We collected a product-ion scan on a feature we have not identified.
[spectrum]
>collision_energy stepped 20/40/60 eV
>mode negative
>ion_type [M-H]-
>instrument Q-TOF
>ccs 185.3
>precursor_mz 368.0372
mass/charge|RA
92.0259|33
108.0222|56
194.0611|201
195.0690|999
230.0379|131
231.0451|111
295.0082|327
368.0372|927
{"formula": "C16H16ClNO5S", "smiles": "O(C)C(=O)COc1ccc(S(=O)(=O)Nc2ccc(C)cc2Cl)cc1"}
